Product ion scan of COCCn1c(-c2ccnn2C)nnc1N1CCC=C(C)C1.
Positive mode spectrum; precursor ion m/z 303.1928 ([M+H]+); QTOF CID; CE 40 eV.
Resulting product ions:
mass/charge rel_int label
177.089 1.000 C7H9N6+
191.105 0.077 C8H11N6+
203.105 0.266 C9H11N6+
205.121 0.027 C9H13N6+
217.121 0.103 C10H13N6+
235.131 0.463 C10H15N6O+
243.136 0.039 C12H15N6+
245.152 0.168 C12H17N6+
303.193 0.025 C15H23N6O+
Collision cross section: 170.3
